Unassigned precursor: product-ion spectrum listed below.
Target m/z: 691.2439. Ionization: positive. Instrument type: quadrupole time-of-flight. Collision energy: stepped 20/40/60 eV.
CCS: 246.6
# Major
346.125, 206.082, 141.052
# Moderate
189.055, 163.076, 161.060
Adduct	[2M+H]+
Formula	C19H17F2NO3
Rdbe	11
Smiles	Cc1c(O)ccc2c(CNC(C)c3ccc(F)c(F)c3)cc(=O)oc12
